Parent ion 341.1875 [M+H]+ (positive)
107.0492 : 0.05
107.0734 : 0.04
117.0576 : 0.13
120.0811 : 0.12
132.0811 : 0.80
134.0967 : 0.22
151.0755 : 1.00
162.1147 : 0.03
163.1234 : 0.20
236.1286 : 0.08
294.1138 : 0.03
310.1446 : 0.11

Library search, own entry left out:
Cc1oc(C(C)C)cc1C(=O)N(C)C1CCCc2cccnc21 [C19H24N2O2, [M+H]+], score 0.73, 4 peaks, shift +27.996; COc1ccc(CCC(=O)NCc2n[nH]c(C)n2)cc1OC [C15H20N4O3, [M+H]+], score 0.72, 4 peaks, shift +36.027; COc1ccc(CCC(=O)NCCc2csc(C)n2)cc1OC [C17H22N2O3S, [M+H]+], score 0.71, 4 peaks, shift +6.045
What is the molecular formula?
C20H24N2O3
Which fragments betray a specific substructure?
107.0492 = hydroxybenzyl
Structure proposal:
COc1ccc(CC(=O)N2CCN(C)Cc3ccccc32)cc1OC
Instrument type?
Bruker timsTOF Pro 2
Energy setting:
40 eV
